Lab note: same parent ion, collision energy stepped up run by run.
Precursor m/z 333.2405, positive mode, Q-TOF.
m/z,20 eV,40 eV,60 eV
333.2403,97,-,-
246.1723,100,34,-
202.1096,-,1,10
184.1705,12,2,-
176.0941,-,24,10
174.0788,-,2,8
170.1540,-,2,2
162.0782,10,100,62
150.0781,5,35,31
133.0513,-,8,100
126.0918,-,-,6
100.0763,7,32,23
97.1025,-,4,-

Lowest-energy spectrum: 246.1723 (C13H20N5+) on top. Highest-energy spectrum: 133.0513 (C6H5N4+) on top.
adduct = [M+H]+
fragments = 246.1723 C13H20N5+; 184.1705 C11H22NO+; 176.0941 C8H10N5+; 162.0782 C7H8N5+; 150.0781 C6H8N5+; 133.0513 C6H5N4+; 100.0763 C5H10NO+
formula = C17H28N6O
smiles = CCC(CC)C(CNc1ncnc2c1cnn2C)N1CCOCC1
name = N-[3-ethyl-2-(morpholin-4-yl)pentyl]-1-methyl-1H-pyrazolo[3,4-d]pyrimidin-4-amine
